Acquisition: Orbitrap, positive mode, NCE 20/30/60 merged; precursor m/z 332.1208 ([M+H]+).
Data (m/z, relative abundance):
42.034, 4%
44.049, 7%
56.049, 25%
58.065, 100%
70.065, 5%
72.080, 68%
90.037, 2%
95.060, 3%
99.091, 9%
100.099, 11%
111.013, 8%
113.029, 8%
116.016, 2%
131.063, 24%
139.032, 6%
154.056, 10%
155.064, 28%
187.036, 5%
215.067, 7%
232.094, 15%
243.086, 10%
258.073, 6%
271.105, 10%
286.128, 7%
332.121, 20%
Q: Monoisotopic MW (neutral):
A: 331.1137
Q: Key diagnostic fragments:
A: 58.065 = dimethyliminium
Q: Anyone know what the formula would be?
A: C12H21N5O2S2
Q: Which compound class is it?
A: Organoheterocyclic compounds > Azoles > Thiazoles
Q: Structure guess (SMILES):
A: CNC(=C[N+](=O)[O-])NCCSCc1csc(CN(C)C)n1
Q: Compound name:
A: Axid Ar
